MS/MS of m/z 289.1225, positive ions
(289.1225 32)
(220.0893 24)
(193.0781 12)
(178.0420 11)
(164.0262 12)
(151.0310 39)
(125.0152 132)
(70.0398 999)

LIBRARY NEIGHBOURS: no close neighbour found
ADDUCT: [M+H]+
FORMULA: C15H17ClN4
FRAGMENTS: 125.0152 C7H6Cl+; 70.0398 C2H4N3+
DIAGNOSTIC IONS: 125.0152 = chlorobenzyl
RDBE: 9
CLASS: Benzenoids > Benzene and substituted derivatives > Halobenzenes
SMILES: CCCCC(C#N)(Cn1cncn1)c1ccc(Cl)cc1
NAME: Myclobutanil
INSTRUMENT: Orbitrap ID-X
COLLISION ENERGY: 30% (normalized)
